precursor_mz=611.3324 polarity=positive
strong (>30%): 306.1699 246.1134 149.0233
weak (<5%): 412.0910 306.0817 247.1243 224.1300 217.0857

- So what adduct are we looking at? [2M+H]+
- Which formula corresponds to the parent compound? C17H23NO4
- Main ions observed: 306.1699 C17H24NO4+, 246.1134 C14H16NO3+, 149.0233 C8H5O3+
- What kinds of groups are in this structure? carboxylic acid, amide, benzene ring
- Structure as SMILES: CCCOC1CCCN(C(=O)c2cccc(C(=O)O)c2)CC1
- Instrument: Bruker timsTOF Pro 2
- Which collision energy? stepped 20/40/60 eV
- CCS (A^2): 244.0
